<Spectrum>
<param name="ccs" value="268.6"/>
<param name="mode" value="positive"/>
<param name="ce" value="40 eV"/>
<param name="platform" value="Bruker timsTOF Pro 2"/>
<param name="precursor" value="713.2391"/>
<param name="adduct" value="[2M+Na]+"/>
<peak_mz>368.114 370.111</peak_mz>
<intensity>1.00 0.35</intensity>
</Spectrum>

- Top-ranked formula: C18H20ClN3O2
- formula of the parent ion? C36H40Cl2N6NaO4+
